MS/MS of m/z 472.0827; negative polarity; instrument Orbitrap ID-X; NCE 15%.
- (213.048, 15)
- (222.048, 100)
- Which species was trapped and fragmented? [M+Cl]-
- Which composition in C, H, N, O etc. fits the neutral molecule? C22H17F2N5OS
- Any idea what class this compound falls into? Benzenoids > Benzene and substituted derivatives > Phenylpropanes
- Compound: Isavuconazole
- Give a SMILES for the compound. CC(c1nc(-c2ccc(C#N)cc2)cs1)C(O)(Cn1cncn1)c1cc(F)ccc1F
